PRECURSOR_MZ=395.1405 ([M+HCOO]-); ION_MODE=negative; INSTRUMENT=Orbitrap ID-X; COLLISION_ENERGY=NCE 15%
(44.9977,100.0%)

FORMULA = C21H19FN2O2
GROUPS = amide; alcohol; benzene ring; pyridine; pyrrolidine; aryl fluoride
SMILES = Cc1cc(C(=O)N2CCC(O)(c3ccc(F)cc3)C2)c2ccccc2n1
